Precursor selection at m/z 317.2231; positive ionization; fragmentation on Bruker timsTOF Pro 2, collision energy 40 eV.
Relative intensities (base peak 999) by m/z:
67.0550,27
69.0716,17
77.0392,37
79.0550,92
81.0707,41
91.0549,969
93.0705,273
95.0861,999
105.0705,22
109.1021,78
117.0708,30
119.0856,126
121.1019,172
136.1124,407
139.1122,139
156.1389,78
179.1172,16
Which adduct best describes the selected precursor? [M+H]+. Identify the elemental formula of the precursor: C19H29N2O2+. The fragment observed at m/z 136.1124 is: C9H14N+. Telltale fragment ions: 91.0549 = benzyl/tropylium; 77.0392 = phenyl. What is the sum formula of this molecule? C19H28N2O2. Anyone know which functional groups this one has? urea, benzene ring. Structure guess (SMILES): O=C(NCCCc1ccccc1)NC1CCCC12CCOCC2.
